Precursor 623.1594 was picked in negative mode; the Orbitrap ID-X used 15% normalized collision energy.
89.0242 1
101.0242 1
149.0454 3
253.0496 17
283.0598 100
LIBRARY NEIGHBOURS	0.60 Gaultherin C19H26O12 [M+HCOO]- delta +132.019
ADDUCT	[M+HCOO]-
CANDIDATE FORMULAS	C22H30ClF2N6O6P (-1.6 ppm), C26H31ClN4O7S (+1.7 ppm), C23H33F6N2O2PS2 (-2.3 ppm), C27H30O14 (-4.1 ppm), C23H28F6O10 (+4.4 ppm); 403 CHNOPSFCl formulas within 5 ppm
FORMULA	C27H30O14
FRAGMENTS	283.0598 C16H11O5-, 253.0496 C15H9O4-
RDBE	13
CLASS	Anthracenes / Anthraquinones
GROUPS	ketone; alcohol; methoxy; glycoside; benzene ring
SMILES	COc1c(CO)c(OC2OC(COC3OCC(O)C(O)C3O)C(O)C(O)C2O)cc2c1C(=O)c1ccccc1C2=O
NAME	damnacanthol-3-O-beta-primeveroside
MAIN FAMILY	Rubiaceae
